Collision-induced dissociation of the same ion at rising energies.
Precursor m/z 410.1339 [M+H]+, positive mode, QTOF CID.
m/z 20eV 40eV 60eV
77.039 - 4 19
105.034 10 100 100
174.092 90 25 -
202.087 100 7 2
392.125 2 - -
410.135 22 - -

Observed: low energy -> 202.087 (C12H12NO2+) base peak; high energy -> 105.034 (C7H5O+) base peak.
Question: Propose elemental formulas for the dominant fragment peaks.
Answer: 202.087 C12H12NO2+; 174.092 C11H12NO+; 105.034 C7H5O+
Question: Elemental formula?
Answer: C22H20FN3O2S
Question: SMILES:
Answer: O=C(Nc1ncc(Cc2ccc(F)cc2)s1)C1CCCN1C(=O)c1ccccc1
Question: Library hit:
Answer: 1-benzoyl-N-{5-[(4-fluorophenyl)methyl]-1,3-thiazol-2-yl}pyrrolidine-2-carboxamide
